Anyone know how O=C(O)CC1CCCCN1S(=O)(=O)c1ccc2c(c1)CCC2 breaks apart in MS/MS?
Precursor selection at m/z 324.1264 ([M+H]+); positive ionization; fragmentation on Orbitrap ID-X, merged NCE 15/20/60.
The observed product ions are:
84.080 [6] = C5H10N+
91.054 [6] = C7H7+
115.054 [17] = C9H7+
117.070 [2] = C9H9+
135.080 [48]
181.032 [5] = C9H9O2S+
264.105 [100] = C14H18NO2S+
324.127 [6] = C16H22NO4S+
